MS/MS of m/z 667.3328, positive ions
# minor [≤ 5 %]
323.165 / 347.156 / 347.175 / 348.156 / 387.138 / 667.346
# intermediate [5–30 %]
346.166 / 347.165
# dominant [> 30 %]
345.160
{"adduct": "[2M+Na]+", "neutral_mass": "322.1715", "formula": "C17H26N2O2S", "instrument": "Bruker timsTOF Pro 2", "collision_energy": "20/40/60 eV combined", "ccs": "265.1"}
